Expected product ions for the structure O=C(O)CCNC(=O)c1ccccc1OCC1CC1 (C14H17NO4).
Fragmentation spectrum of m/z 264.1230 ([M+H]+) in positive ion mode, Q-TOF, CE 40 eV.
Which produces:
121.0288=1.00 C7H5O2+; 93.0340=0.11 C6H5O+; 133.0291=0.08 C8H5O2+; 91.0545=0.05 C7H7+; 131.0494=0.03 C9H7O+
CCS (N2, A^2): 159.1
